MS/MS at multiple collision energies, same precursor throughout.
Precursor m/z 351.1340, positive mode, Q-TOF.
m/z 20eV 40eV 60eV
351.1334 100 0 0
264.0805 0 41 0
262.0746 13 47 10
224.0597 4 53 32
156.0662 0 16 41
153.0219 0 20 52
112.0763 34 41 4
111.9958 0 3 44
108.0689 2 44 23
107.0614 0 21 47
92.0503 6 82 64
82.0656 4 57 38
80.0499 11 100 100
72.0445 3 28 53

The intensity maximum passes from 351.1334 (C15H20ClN6O2+) at low energy to 80.0499 (C5H6N+) at high energy.
Adduct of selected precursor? [M+H]+. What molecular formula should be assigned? C15H19ClN6O2. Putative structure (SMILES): C1(c2c[nH]nn2)CN(c2ncc(C(=O)N(C)C)cc2Cl)CC1OC.
